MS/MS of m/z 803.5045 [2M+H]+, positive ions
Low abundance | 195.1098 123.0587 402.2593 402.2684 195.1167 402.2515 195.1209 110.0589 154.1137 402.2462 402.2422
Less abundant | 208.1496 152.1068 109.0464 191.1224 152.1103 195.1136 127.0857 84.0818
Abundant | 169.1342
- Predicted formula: C23H32FN3O2
- Contained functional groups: amide; urea; benzene ring; piperidine; aryl fluoride
- Deduced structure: O=C(NCC1(c2cccc(F)c2)CCCCC1)NC1CCN(C(=O)C2CC2)CC1
- Instrument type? Bruker timsTOF Pro 2
- Collision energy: 60 eV
- CCS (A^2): 283.6
